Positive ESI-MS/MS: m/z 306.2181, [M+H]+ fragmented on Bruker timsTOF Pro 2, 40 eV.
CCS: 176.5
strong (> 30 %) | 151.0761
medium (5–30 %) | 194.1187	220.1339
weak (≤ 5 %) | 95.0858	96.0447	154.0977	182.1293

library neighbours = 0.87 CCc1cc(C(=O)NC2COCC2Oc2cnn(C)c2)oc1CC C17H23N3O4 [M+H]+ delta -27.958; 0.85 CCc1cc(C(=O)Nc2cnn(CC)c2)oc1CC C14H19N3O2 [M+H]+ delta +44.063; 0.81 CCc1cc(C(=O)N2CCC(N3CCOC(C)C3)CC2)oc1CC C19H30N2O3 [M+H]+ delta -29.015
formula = C17H27N3O2
precursor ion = C17H28N3O2+
fragments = 220.1339 C13H18NO2+, 194.1187 C11H16NO2+, 182.1293 C9H16N3O+, 151.0761 C9H11O2+, 96.0447 C5H6NO+, 95.0858 C7H11+
name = 1-[1-(4,5-diethylfuran-2-carbonyl)pyrrolidin-3-yl]piperazine
smiles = N1CCN(C2CCN(C(=O)c3cc(CC)c(CC)o3)C2)CC1
